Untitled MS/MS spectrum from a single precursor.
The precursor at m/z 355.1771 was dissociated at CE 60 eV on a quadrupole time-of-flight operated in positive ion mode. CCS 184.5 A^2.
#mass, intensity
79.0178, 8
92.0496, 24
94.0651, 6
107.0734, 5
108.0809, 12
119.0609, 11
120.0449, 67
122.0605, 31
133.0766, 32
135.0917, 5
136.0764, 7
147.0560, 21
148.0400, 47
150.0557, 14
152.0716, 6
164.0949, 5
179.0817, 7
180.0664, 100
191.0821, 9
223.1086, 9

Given [M+H]+, one obtains M = 355.1771 - 1.0073 = 354.1698 Da.
53 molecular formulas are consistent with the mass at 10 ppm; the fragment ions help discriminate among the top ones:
C16H23FN4O4 -1.4 ppm, 100%
C19H22N4O3 +1.8 ppm, 100%
C17H27N2O4P -2.9 ppm, 100%
Parsimony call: C19H22N4O3 (+1.8 ppm, RDBE 11) beats C16H23FN4O4, which covers the fragments equally but needs more heteroatom kinds.
Explained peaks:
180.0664 C9H10NO3+, loss of C10H13N3
148.0400 C8H6NO2+, loss of C11H17N3O
147.0560 C8H7N2O+, loss of C11H16N2O2
133.0766 C8H9N2+, loss of C11H14N2O3
122.0605 C7H8NO+, loss of C12H15N3O2
120.0449 C7H6NO+, loss of C12H17N3O2
92.0496 C6H6N+, loss of C13H17N3O3
Matched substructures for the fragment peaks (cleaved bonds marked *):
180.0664 *C(=O)c1[nH]c(C)c(C(=O)OC)c1C
148.0400 *C(=O)c1[nH]c(C)c(C(*)=O)c1C
147.0560 *CNC(=O)c1[nH]c(C)c(*)c1C
133.0766 *n1c(C)nc2ccccc21
Best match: c1ccc2nc(C)n(CCNC(=O)c3[nH]c(C)c(C(=O)OC)c3C)c2c1 [C19H22N4O3]
